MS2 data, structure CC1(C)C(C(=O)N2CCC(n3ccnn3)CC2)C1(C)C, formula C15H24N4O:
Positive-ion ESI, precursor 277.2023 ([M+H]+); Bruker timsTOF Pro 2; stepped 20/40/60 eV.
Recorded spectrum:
+ [<5%]	84.0813 / 277.2034
++ [5-30%]	97.1016 / 153.1141
+++ [>30%]	125.0970
CCS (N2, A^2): 165.3
